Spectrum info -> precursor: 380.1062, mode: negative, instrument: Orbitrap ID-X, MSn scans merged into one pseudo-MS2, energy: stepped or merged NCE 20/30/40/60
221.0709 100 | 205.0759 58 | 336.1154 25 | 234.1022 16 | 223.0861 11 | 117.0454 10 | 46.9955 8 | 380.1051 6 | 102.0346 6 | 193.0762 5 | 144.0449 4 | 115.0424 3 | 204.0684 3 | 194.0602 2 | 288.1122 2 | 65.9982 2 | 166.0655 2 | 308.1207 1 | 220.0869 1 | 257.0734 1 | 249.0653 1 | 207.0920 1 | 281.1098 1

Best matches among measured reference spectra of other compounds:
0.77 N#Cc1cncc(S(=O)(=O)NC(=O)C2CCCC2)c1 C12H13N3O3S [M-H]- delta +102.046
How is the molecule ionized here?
[M-H]-
What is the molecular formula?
C20H19N3O3S
Present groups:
carboxylic acid; amide; thioether; benzene ring; pyridine
Tentative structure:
CSCCC(NC(=O)c1cc(-c2ccccn2)nc2ccccc12)C(=O)O
